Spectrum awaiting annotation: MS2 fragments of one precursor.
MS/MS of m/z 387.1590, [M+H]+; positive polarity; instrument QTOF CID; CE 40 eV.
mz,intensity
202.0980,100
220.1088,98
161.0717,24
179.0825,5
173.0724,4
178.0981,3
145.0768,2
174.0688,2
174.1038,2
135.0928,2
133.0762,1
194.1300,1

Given [M+H]+, one obtains M = 387.1590 - 1.0073 = 386.1517 Da.
Elemental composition C20H23ClN4O2 (+2.0 ppm, RDBE 11), picked from 112 formulas within 10 ppm.
Fragment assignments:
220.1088 C11H14N3O2+, loss of C9H10ClN
202.0980 C11H12N3O+, loss of C9H12ClNO
161.0717 C9H9N2O+, loss of C11H15ClN2O
With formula C20H23ClN4O2, the structure that explains the spectrum is CC(=O)NCC1CCn2ncc(C(=O)NC3CC3c3ccc(Cl)cc3)c2C1.
